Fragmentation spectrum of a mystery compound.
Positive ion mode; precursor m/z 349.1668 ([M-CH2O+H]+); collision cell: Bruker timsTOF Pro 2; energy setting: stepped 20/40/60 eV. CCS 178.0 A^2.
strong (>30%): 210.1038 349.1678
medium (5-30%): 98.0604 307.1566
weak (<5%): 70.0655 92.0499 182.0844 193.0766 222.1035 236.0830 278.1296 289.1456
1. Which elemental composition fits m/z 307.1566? C18H19N4O+
2. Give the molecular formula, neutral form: C21H22N4O3
3. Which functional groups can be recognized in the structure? amide, lactam, methoxy, benzene ring, imidazole
4. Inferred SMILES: c1ccc2nc(-c3cccc(NC(=O)C4CC(=O)N(CCOC)C4)c3)[nH]c2c1
